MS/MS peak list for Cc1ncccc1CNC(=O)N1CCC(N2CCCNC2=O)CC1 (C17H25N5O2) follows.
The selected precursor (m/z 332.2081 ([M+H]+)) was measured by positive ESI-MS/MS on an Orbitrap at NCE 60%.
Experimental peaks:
dominant, 30-100% at m/z 149.071 139.086 106.065 101.071.
intermediate, 5-30% at m/z 210.124 182.092 167.118 84.080 67.054 56.049.
minor, 0-5% at m/z 96.081 84.044 82.065 79.054 58.065 55.054.
